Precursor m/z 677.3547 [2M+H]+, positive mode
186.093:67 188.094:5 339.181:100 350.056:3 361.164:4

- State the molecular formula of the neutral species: C19H22N4O2
- Annotated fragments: 339.181 C19H23N4O2+; 186.093 C12H12NO+
- double_bond_equivalents: 11
- Please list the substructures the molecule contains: amide, benzene ring, indole, pyrrolidine
- SMILES: CCCn1cc(C(=O)N2CCCC2c2noc(C)n2)c2ccccc21
- Exam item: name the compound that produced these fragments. 3-[2-(5-methyl-1,2,4-oxadiazol-3-yl)pyrrolidine-1-carbonyl]-1-propyl-1H-indole
- Instrument: Bruker timsTOF Pro 2
- CE: stepped 20/40/60 eV
- CCS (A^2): 247.3
